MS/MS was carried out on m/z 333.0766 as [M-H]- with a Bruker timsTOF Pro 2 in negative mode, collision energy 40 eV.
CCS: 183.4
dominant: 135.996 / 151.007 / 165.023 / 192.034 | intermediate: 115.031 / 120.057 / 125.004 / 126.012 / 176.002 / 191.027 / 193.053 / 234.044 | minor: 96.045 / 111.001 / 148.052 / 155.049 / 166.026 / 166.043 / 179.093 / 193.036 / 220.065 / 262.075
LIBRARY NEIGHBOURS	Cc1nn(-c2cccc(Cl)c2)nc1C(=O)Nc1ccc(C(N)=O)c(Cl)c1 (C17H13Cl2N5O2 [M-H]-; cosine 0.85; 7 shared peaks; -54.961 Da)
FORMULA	C15H15ClN4O3
SMILES	Cc1nn(-c2cccc(Cl)c2)nc1C(=O)N(CC(=O)O)C1CC1
